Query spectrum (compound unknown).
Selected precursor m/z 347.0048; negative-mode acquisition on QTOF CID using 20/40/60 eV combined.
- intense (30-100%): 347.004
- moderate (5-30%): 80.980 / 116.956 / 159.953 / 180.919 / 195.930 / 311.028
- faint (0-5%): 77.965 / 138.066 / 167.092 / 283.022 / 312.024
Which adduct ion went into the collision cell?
[M-H]-
Formula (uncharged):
C11H13ClN4O3S2
Compound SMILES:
O=c1nc(C2CCN(S(=O)(=O)c3ccc(Cl)s3)CC2)[nH][nH]1
